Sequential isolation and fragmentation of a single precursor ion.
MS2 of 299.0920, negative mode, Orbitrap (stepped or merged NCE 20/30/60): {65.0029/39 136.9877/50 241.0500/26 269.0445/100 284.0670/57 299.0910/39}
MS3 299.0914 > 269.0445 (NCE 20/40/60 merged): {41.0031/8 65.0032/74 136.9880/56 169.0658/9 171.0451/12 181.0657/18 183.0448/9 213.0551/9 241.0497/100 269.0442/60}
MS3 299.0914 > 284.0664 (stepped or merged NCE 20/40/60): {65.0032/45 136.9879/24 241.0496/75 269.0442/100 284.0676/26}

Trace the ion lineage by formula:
C17H15O5- -(C2H6)-> C15H9O5-
{"adduct": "[M-H]-", "formula": "C17H16O5", "smiles": "COc1cc(O)c(O)c(OC)c1C(=O)C=Cc1ccccc1"}
